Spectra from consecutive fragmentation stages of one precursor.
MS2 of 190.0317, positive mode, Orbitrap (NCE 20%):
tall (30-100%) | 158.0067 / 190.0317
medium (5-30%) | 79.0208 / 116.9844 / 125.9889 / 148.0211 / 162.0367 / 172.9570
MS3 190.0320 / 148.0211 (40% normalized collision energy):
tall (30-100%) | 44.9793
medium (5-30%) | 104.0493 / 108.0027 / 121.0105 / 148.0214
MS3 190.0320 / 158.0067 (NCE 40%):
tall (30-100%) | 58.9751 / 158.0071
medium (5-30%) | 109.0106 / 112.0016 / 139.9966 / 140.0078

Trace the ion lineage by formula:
C10H8NOS+, minus C2H2O gives C8H6NS+
C10H8NOS+, minus CH4O gives C9H4NS+
- Precursor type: [M+H-H2O]+
- Provide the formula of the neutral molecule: C10H9NO2S
- Putative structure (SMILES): O=C(O)CCc1nc2ccccc2s1
